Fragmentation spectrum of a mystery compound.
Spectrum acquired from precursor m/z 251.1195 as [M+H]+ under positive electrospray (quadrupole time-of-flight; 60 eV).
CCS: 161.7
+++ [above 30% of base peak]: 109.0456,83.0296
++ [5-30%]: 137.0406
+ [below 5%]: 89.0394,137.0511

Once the [M+H]+ adduct is accounted for, M = 251.1195 - 1.0073 = 250.1122 Da.
13 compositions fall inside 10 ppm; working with C13H15FN2O2 (+1.9 ppm; RDBE 7).
Reading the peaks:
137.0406 C8H6FO+, loss of C5H10N2O
109.0456 C7H6F+, loss of C6H10N2O2; fluorobenzyl
Result: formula C13H15FN2O2, SMILES c1cc(F)c(C)cc1C(=O)NC1CCC(=O)NC1
